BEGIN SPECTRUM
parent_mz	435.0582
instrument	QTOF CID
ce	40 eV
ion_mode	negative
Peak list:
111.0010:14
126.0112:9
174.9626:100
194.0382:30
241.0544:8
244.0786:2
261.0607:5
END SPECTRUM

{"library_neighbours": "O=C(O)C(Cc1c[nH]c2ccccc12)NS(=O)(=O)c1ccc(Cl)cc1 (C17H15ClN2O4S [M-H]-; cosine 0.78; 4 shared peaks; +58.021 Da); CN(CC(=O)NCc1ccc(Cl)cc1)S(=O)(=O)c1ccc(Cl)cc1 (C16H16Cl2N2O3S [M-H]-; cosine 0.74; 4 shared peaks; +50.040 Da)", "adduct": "[M-H]-", "formula": "C20H18ClFN2O4S", "smiles": "O=C1CC(NC(=O)C2(S(=O)(=O)c3ccc(Cl)cc3)CC2)CN1c1ccccc1F"}
